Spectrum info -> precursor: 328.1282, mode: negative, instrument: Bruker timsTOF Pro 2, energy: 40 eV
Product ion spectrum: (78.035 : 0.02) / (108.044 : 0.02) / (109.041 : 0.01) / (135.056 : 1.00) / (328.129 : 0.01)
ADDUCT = [M-H]-
NEUTRAL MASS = 329.1351
PRECURSOR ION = C15H17F3N3O2-
FRAGMENTS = 135.056 C7H7N2O-
FORMULA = C15H18F3N3O2
RDBE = 7
GROUPS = amide, pyridine, trifluoromethyl
SMILES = CNC(=O)c1ccc(C(=O)NC2CCC(C(F)(F)F)CC2)cn1
